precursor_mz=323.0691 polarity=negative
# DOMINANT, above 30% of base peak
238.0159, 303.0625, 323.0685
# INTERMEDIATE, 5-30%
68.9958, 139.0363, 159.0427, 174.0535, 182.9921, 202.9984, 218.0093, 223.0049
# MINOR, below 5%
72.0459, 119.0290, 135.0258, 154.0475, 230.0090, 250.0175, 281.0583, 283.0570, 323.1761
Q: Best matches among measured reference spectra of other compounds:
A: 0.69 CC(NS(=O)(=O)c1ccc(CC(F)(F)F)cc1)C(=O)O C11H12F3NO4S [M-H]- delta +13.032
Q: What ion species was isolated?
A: [M-H]-
Q: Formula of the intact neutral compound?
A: C12H15F3N2O3S
Q: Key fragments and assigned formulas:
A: 303.0625 C12H13F2N2O3S-; 238.0159 C8H7F3NO2S-; 223.0049 C8H6F3O2S-; 202.9984 C8H5F2O2S-; 159.0427 C8H6F3-
Q: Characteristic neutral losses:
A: FH (hydrogen fluoride) to 303.0625
Q: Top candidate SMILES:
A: CNC(=O)CCNS(=O)(=O)c1ccc(CC(F)(F)F)cc1
Q: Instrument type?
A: Bruker timsTOF Pro 2
Q: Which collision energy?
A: 20/40/60 eV combined
Q: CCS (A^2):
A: 172.2
